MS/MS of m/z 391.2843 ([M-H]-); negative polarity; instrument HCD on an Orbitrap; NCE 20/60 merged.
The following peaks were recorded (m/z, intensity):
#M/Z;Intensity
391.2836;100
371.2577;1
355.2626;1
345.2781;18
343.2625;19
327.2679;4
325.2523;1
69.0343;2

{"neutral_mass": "392.2927", "formula": "C24H40O4", "fragments": "345.2781 C23H37O2-, 343.2625 C23H35O2-, 327.2679 C23H35O-", "class": "Steroids and steroid derivatives / Bile acids, alcohols and derivatives", "np_class": "Terpenoids; Steroids; Cholane steroids", "groups": "carboxylic acid, alcohol, steroid-type tetracycle", "smiles": "CC(CCC(=O)O)C1CCC2C3CCC4CC(O)CCC4(C)C3CC(O)C12C", "name": "Deoxycholic acid", "main_family": "Hominidae"}
